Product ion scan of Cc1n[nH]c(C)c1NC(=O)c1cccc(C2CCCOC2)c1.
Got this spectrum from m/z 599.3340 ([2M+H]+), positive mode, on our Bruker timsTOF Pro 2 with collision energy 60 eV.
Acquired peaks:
abundant (over 30%):
300.1726 [C17H22N3O2+], 189.0926 [C12H13O2+]
less abundant (5 to 30%):
171.0818 [C12H11O+], 117.0700 [C9H9+], 270.1600 [C16H20N3O+], 145.1004 [C11H13+], 145.0674 [C10H9O+], 95.0622 [C5H7N2+], 282.1619 [C17H20N3O+], 132.0825 [C9H10N+]
